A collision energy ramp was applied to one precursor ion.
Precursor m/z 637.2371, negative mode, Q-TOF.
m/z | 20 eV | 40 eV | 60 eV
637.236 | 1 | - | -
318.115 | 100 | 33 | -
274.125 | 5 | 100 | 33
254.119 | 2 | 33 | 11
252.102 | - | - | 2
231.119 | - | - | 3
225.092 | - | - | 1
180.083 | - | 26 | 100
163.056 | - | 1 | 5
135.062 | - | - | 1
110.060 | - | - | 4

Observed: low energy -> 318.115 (C17H17FNO4-) base peak; high energy -> 180.083 (C10H11FNO-) base peak.
Question: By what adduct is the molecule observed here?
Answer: [2M-H]-
Question: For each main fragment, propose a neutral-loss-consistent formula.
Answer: 318.115 C17H17FNO4-, 274.125 C16H17FNO2-, 254.119 C16H16NO2-, 180.083 C10H11FNO-
Question: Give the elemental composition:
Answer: C17H18FNO4
Question: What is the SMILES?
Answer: Cc1cc(CNC(=O)C(C)Cc2cccc(F)c2)oc1C(=O)O
